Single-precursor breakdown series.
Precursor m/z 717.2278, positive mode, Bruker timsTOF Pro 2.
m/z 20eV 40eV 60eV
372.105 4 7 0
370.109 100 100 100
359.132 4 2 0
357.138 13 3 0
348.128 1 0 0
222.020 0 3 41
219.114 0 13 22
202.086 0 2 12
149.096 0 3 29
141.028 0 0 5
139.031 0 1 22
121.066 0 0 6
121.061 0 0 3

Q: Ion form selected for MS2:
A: [2M+Na]+
Q: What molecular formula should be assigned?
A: C18H21NO4S
Q: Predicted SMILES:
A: N(C(=O)c1ccccc1S(C)(=O)=O)C(C)c1ccc(OCC)cc1
